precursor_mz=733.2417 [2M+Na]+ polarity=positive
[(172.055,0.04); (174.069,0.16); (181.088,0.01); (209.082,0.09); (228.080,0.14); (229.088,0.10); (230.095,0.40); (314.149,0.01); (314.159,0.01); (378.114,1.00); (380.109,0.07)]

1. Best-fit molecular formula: C17H22FNO4S
2. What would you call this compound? 1-(8-fluoro-1,2,3,4-tetrahydroquinolin-1-yl)-2-(oxane-4-sulfonyl)propan-1-one
3. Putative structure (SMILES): CC(C(=O)N1CCCc2cccc(F)c21)S(=O)(=O)C1CCOCC1
4. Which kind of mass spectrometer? Bruker timsTOF Pro 2
5. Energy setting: 60 eV
6. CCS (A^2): 267.1
